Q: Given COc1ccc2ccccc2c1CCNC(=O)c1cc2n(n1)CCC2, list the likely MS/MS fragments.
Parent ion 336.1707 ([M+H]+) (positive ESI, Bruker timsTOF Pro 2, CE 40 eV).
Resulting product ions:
115.054 | 3
129.070 | 8
135.056 | 100
152.063 | 4
153.070 | 36
154.078 | 28
155.086 | 53
156.057 | 4
157.065 | 5
169.065 | 9
170.073 | 78
185.097 | 100
CCS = 179.4
